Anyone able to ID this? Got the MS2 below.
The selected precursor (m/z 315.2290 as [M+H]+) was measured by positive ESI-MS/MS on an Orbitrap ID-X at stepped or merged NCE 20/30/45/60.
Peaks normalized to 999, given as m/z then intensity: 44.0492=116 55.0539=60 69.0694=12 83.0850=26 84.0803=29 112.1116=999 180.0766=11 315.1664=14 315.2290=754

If [M+H]+ is correct, the neutral compound is 315.2290 - 1.0073 = 314.2217 Da.
With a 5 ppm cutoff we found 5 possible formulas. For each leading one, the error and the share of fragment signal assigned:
C17H26N6 -0.5 ppm, 99%
C19H29F3 -1.3 ppm, 8%
C16H30N2O4 +3.7 ppm, 99%
C14H27FN6O -4.2 ppm, 99%
Equal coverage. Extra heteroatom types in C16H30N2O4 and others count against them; C17H26N6 stands (-0.5 ppm, RDBE 8).
Observed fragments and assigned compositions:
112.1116 C7H14N+, loss of C10H13N5
55.0539 C4H7+, loss of C13H20N6
44.0492 C2H6N+, loss of C15H21N5
The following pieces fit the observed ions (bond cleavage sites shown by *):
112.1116 *CN1CCCCC1C
Final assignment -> 2-METHYL-1-{[5-METHYL-7-(PYRROLIDIN-1-YL)-[1,2,4]TRIAZOLO[1,5-A]PYRIMIDIN-2-YL]METHYL}PIPERIDINE, C17H26N6, c12nc(C)cc(N3CCCC3)n1nc(CN1CCCCC1C)n2
